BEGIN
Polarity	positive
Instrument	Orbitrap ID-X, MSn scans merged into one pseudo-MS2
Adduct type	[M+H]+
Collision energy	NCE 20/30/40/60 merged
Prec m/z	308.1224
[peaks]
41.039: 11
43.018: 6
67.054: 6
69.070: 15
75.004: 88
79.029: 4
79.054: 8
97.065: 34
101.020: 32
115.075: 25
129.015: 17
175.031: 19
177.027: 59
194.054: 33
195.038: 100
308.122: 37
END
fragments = 194.054 C6H7F3N3O+; 177.027 C6H4F3N2O+; 115.075 C6H11O2+; 97.065 C6H9O+; 69.070 C5H9+
formula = C12H16F3N3O3
rdbe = 5
smiles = Cc1c(C(=O)NC2(CCO)CCOC2)n[nH]c1C(F)(F)F
